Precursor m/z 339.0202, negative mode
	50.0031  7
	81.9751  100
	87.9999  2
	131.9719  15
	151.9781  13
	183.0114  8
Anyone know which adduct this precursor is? [M-H]-
Exact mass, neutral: 340.0276
What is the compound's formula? C10H11F3N4O2S2
Q: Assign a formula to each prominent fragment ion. 151.9781 C4HF3NS-, 131.9719 C4F2NS-, 81.9751 C3NS-
Enter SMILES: c1nn(C)c(S(=O)(=O)NCc2nc(C(F)(F)F)cs2)c1C
Instrument: Orbitrap ID-X
CE: NCE 60
